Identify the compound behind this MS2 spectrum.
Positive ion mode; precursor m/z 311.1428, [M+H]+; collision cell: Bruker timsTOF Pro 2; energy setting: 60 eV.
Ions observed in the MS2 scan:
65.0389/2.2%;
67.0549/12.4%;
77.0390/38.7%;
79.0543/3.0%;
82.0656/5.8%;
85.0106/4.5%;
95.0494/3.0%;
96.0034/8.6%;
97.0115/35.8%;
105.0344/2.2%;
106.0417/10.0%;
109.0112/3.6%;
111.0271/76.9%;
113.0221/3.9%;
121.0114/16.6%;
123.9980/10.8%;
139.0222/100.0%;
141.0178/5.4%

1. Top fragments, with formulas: 139.0222 C7H7OS+; 111.0271 C6H7S+; 77.0390 C6H5+
2. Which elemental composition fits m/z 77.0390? C6H5+
3. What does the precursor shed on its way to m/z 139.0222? C8H16N2O2
4. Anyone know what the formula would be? C15H22N2O3S
5. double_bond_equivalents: 6
6. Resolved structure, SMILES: CCc1ccsc1C(=O)NC1CC(N(CC)CC(=O)O)C1
